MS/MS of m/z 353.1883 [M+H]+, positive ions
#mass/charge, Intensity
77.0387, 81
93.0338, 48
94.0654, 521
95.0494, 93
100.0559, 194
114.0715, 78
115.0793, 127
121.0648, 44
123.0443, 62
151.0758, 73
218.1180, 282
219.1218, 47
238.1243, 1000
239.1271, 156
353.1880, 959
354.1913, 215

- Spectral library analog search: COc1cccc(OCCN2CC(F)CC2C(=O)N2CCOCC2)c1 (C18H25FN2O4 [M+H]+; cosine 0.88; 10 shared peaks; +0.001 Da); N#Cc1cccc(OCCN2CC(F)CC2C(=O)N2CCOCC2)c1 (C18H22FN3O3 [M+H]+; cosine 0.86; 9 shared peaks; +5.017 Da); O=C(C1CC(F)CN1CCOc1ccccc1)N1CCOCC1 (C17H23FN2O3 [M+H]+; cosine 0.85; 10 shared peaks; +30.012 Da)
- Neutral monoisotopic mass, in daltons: 352.1798
- Formulas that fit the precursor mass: C18H25FN2O4 (+3.4 ppm), C26H24O (-4.8 ppm), C23H25FO2 (-8.0 ppm), C14H27F2N4O2P (-8.4 ppm); 47 CHNOPSFCl formulas within 10 ppm
- Elemental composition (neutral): C18H25FN2O4
- Which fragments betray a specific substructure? 77.0387 = phenyl
- Structure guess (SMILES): COc1ccccc1OCCN1CC(F)CC1C(=O)N1CCOCC1
- Name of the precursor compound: 4-[(2S,4R)-4-fluoro-1-[2-(2-methoxyphenoxy)ethyl]pyrrolidine-2-carbonyl]morpholine
- Instrument: Bruker timsTOF Pro 2
- CE: 20/40/60 eV combined
- Collision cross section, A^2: 179.4
